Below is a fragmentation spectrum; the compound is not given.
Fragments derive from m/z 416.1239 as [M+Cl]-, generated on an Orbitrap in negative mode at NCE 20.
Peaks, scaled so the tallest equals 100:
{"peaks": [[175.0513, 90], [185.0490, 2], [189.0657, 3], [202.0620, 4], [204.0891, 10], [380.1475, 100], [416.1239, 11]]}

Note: [M+Cl]- assumed; M = 416.1239 - 34.9694 = 381.1545 Da.
The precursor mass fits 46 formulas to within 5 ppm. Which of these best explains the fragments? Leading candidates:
C18H27N3O2S2 +0.1 ppm, 100%
C16H21F2N7S -0.6 ppm, 100%
C18H19N7O3 -1.2 ppm, 100%
C13H28ClN7S2 +2.3 ppm, 100%
C15H20FN7O4 -4.1 ppm, 100%
Tie-break: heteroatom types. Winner C18H19N7O3 (-1.2 ppm, RDBE 13); runner-up C18H27N3O2S2 needs more element kinds.
Fragments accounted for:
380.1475 C18H18N7O3-, loss of hydrogen chloride (ClH)
204.0891 C9H10N5O-, loss of C9H9ClN2O2
175.0513 C9H7N2O2-, loss of C9H12ClN5O
Correct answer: C(=O)(NCc1cccc(C(N)=O)c1)Nc1ccc(OC)c(-n2nnnc2C)c1 with formula C18H19N7O3
